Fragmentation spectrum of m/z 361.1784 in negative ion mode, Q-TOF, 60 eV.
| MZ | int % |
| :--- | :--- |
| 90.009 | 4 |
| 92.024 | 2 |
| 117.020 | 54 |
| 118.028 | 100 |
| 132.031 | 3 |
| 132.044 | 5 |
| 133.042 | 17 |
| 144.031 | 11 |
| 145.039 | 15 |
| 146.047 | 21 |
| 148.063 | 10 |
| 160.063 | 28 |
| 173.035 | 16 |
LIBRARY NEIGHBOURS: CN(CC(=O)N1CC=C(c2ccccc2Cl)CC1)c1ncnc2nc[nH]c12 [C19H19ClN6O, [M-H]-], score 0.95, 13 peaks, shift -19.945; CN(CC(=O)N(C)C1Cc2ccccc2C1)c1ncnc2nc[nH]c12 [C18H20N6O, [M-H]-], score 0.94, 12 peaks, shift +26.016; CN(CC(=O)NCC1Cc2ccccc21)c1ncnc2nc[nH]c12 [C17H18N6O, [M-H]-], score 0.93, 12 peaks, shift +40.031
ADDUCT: [M-H]-
FORMULA: C20H22N6O
FRAGMENTS: 173.035 C7H3N5O-, 160.063 C7H6N5-, 148.063 C6H6N5-, 146.047 C6H4N5-, 144.031 C6H2N5-, 132.044 C8H6NO-, 117.020 C5HN4-
RDBE: 13
GROUPS: amide, benzene ring, imidazole, pyrimidine
SMILES: Cc1ccccc1C1=CCN(C(=O)CN(C)c2ncnc3nc[nH]c23)CC1
